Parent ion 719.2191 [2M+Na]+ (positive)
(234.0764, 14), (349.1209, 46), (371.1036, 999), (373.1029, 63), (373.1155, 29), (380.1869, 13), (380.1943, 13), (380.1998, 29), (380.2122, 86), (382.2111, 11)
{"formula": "C17H20N2O4S", "fragments": "371.1036 C17H20N2NaO4S+", "smiles": "CNS(=O)(=O)c1cccc(C(C)NC(=O)c2ccc(C)c(O)c2)c1", "instrument": "Bruker timsTOF Pro 2", "collision_energy": "40 eV", "ccs": "255.9"}
